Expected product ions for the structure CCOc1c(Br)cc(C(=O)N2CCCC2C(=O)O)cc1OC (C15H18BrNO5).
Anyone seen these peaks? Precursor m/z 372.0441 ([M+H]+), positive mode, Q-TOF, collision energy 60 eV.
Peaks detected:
# large (30-100%)
79.0183 [C5H3O+] 94.0419 172.9608 [C6H6BrO+] 185.9319 200.9554 [C7H6BrO2+] 228.9512 [C8H6BrO3+]
# medium (5-30%)
93.0335 121.0286 142.9501 154.9501 [C6H4Br+] 157.9371 213.9266
Collision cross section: 178.5
